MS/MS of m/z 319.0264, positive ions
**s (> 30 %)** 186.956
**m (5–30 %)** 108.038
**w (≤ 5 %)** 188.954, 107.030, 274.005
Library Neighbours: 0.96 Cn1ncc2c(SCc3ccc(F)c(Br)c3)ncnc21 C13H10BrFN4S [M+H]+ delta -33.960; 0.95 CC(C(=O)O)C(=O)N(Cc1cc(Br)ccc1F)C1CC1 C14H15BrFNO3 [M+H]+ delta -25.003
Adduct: [M+H]+
Formula: C12H13BrF2N2O
Groups: amide, tertiary amine, benzene ring, pyrrolidine, aryl fluoride, aryl bromide
Smiles: NC(=O)C1CC(F)CN1Cc1ccc(Br)c(F)c1
Instrument: Bruker timsTOF Pro 2
Collision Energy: 40 eV
Ccs: 161.2
